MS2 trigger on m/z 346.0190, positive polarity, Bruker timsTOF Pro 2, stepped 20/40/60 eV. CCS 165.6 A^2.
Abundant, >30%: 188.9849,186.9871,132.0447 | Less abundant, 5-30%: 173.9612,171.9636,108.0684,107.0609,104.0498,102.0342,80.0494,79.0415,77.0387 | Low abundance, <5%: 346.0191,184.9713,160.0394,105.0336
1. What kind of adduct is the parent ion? [M+H]+
2. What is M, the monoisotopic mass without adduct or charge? 345.0113
3. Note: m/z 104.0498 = C7H6N+
4. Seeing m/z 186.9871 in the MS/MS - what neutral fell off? C9H5NO2
5. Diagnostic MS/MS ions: 77.0387 = phenyl
6. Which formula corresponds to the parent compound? C15H12BrN3O2
7. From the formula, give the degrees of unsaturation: 11
8. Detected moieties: amide, benzene ring, pyridine, aryl bromide
9. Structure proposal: CN(C(=O)Cc1noc2ccccc12)c1ncccc1Br
10. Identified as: 2-(1,2-benzoxazol-3-yl)-N-(3-bromopyridin-2-yl)-N-methylacetamide
